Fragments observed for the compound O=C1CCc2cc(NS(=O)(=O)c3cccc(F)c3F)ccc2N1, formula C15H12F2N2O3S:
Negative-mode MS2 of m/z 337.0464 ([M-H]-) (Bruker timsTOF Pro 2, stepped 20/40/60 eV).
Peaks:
s, above 30% of base peak: 337.047 [C15H11F2N2O3S-] | m, 5-30%: 160.065 / 161.072 [C9H9N2O-] / 210.072 / 211.068 / 225.047 / 251.063 / 253.080 / 273.084 / 317.042 [C15H10FN2O3S-] | w, below 5%: 113.022 [C6H3F2-] / 129.016 / 133.053 [C8H7NO-] / 223.068
CCS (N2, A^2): 173.2
